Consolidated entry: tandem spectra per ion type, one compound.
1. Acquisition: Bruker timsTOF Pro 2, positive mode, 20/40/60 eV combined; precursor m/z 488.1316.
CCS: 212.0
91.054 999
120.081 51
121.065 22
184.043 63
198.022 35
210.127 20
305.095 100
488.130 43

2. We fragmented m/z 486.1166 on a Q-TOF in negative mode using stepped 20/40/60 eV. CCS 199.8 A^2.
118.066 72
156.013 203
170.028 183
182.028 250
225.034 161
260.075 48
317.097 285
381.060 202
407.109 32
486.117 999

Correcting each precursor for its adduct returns 487.1243 from 488.1316 as [M+H]+, 487.1239 from 486.1166 as [M-H]-.
1. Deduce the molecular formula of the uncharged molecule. C23H25N3O5S2
2. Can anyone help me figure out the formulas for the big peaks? from the [M+H]+ precursor, 305.095 C15H17N2O3S+; 198.022 C8H8NO3S+; 184.043 C8H10NO2S+; 120.081 C8H10N+; 91.054 C7H7+
3. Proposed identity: 5-(benzylsulfamoyl)-2-methyl-N-[1-(4-sulfamoylphenyl)ethyl]benzamide
4. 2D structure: Cc1ccc(S(=O)(=O)NCc2ccccc2)cc1C(=O)NC(C)c1ccc(S(N)(=O)=O)cc1
